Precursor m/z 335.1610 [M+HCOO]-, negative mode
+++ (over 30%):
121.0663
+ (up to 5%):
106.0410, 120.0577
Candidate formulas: C14H24F2N2S (-0.1 ppm), C16H22N2O3 (-0.8 ppm), C16H25ClF2 (+5.2 ppm), C14H21F3N2O (+7.6 ppm), C14H19FN6 (-9.4 ppm); 14 CHNOPSFCl formulas within 10 ppm. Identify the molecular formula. C16H22N2O3. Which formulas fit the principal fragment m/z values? 121.0663 C8H9O-. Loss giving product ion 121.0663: C9H14N2O4. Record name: N-[2-(3,5-dimethylphenoxy)ethyl]-1-methyl-5-oxopyrrolidine-3-carboxamide. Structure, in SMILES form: Cc1cc(C)cc(OCCNC(=O)C2CC(=O)N(C)C2)c1. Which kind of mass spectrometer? Bruker timsTOF Pro 2. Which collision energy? 40 eV. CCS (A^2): 186.9.
